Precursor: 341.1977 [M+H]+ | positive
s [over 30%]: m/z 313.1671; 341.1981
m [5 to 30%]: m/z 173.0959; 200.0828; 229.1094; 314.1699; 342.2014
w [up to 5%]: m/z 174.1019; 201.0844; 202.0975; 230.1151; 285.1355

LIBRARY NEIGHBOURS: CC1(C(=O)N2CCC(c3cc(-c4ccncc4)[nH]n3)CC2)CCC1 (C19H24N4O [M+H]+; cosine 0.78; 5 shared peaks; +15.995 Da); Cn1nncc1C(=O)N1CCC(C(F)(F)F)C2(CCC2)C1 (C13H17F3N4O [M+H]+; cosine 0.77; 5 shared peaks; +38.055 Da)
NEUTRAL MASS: 340.1899
FORMULA: C19H24N4O2
SMILES: CCNc1ncnc2cc(C(=O)N3CCOCC4(CCC4)C3)ccc12
INSTRUMENT: Bruker timsTOF Pro 2
COLLISION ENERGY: 40 eV
CCS: 189.3
